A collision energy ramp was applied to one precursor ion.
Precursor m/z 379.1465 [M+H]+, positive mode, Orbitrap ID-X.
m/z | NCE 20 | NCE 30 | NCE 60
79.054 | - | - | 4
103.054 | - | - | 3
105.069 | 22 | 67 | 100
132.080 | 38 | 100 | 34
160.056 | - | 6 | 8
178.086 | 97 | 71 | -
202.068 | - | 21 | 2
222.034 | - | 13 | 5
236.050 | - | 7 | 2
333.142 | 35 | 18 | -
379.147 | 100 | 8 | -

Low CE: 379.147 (C19H21F2N2O4+) most intense. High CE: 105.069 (C8H9+) most intense.
{"fragments": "333.142 C18H19F2N2O2+; 202.068 C9H10F2NO2+; 178.086 C10H12NO2+; 132.080 C9H10N+; 105.069 C8H9+", "formula": "C19H20F2N2O4", "smiles": "O=C(CC(NCCc1ccccc1)C(=O)O)Nc1ccc(OC(F)F)cc1"}
